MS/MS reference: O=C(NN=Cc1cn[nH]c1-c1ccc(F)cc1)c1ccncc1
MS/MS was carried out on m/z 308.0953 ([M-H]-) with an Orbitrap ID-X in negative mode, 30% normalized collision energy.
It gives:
BIG PEAKS (above 30% of base peak) at m/z 41.9980 [CNO-] 186.0463 [C10H5FN3-] 187.0615 308.0943 [C16H11FN5O-].
MID-SIZE PEAKS (5-30%) at m/z 146.0352 [C7H4N3O-].
